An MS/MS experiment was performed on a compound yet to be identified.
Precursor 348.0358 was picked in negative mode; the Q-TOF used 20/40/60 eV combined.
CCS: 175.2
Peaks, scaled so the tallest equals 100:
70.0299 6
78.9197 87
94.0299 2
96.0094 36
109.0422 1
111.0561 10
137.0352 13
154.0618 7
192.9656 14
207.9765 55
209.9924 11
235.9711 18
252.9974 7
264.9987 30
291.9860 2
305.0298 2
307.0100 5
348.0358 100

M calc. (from [M-H]-): 348.0358 + 1.0073 = 349.0431 Da
Allowing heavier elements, C15H16BrN3O2 fits at +1.4 ppm (RDBE 9).
Main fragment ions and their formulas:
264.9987 C11H10BrN2O-, loss of C4H5NO
235.9711 C10H7BrNO-, loss of C5H8N2O
209.9924 C9H9BrN-, loss of C6H6N2O2
207.9765 C9H7BrN-, loss of C6H8N2O2
192.9656 C9H6Br-, loss of C6H9N3O2
137.0352 C6H5N2O2-, loss of C9H10BrN
78.9197 Br-, loss of C15H15N3O2; bromide
Observed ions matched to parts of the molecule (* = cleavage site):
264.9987 *CNC(=O)NC1CCc2c(Br)cccc21
235.9711 *C(=O)NC1CCc2c(Br)cccc21
209.9924 *NC1CCc2c(Br)cccc21
207.9765 *NC1CCc2c(Br)cccc21
This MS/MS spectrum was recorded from c1ccc2c(c1Br)CCC2NC(=O)NCc1cc(C)no1, which has the formula C15H16BrN3O2.
